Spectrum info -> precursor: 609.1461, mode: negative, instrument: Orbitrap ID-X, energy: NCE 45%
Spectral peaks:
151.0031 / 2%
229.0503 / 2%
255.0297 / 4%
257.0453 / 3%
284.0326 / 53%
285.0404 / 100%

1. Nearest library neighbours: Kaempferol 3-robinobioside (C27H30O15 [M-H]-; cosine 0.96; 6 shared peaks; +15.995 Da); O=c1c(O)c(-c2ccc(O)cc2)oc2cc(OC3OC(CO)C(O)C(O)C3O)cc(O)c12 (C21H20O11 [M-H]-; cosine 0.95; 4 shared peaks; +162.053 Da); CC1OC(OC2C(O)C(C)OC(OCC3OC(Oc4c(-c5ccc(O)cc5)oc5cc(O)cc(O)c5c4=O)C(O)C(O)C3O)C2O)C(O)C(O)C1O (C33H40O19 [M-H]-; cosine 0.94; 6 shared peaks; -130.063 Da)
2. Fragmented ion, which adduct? [M-H]-
3. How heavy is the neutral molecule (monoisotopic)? 610.1534
4. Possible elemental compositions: C27H30O16 (0.0 ppm), C23H26ClF2N10O4P (+0.2 ppm), C28H26N4O12 (-2.2 ppm); 504 CHNOPSFCl formulas within 5 ppm
5. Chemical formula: C27H30O16
6. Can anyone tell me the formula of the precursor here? C27H29O16-
7. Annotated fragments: 285.0404 C15H9O6-; 284.0326 C15H8O6-; 257.0453 C14H9O5-; 255.0297 C14H7O5-
8. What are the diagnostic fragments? 151.0031 = flavonoid A-ring RDA ion (1,3A-)
9. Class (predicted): Flavonoids
10. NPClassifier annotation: Shikimates and Phenylpropanoids; Flavonoids
11. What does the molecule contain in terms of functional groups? phenol, alcohol, glycoside, benzene ring
12. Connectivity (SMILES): O=c1c(OC2OC(COC3OC(CO)C(O)C(O)C3O)C(O)C(O)C2O)c(-c2ccc(O)cc2)oc2cc(O)cc(O)c12
13. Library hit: Kaempferol 3-O-gentiobioside
14. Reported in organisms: Senna alata, Tribulus terrestris, among others
